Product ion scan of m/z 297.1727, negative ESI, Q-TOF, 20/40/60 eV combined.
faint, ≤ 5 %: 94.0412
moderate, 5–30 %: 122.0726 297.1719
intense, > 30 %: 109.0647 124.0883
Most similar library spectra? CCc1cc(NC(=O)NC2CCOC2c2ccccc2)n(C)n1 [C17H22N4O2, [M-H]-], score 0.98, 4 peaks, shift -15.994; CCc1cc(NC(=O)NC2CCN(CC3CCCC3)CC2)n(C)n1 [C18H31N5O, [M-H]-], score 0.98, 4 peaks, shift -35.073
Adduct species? [M-H]-
Formula: C17H22N4O
Which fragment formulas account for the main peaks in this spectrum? 124.0883 C6H10N3-; 122.0726 C6H8N3-; 94.0412 C4H4N3-
Any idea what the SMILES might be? CCc1cc(NC(=O)NC2(C)Cc3ccccc3C2)n(C)n1
